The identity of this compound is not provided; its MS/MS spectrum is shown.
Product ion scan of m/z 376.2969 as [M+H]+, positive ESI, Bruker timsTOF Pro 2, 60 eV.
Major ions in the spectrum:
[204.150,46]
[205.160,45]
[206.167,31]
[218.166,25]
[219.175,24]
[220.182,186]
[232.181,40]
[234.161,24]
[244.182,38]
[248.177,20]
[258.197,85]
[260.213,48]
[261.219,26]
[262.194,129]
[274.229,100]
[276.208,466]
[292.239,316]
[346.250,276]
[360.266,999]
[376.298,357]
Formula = C22H37N3O2
Smiles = CC(C)(C)c1cc(N2CCC(OC3CCOCC3)CC2)nc(C(C)(C)C)n1
